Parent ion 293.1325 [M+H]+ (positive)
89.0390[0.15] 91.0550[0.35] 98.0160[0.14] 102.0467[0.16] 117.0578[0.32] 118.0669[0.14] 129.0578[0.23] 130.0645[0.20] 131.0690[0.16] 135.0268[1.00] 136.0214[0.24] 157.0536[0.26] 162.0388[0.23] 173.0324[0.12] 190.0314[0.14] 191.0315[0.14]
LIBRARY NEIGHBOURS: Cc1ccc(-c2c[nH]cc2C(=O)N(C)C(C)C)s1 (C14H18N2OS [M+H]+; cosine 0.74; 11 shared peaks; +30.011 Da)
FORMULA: C15H20N2O2S
FRAGMENTS: 190.0314 C10H8NOS+, 162.0388 C9H8NS+
SMILES: Cc1ccc(-c2c[nH]cc2C(=O)NC(CO)C(C)C)s1
NAME: N-[(2S)-1-hydroxy-3-methylbutan-2-yl]-4-(5-methylthiophen-2-yl)-1H-pyrrole-3-carboxamide
INSTRUMENT: Bruker timsTOF Pro 2
COLLISION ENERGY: 60 eV
